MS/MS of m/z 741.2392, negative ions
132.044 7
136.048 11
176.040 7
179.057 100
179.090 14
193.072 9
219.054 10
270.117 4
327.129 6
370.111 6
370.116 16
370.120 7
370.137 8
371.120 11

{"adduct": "[2M-H]-", "neutral_mass": "371.1230", "formula": "C17H17N5O5", "precursor_ion": "C34H33N10O10-", "fragments": "370.116 C17H16N5O5-; 219.054 C9H7N4O3-; 193.072 C8H9N4O2-", "smiles": "Cc1cc(NC(=O)Cn2cnc3c2c(=O)n(C)c(=O)n3C)ccc1C(=O)O", "instrument": "Bruker timsTOF Pro 2", "collision_energy": "60 eV", "ccs": "268.4"}
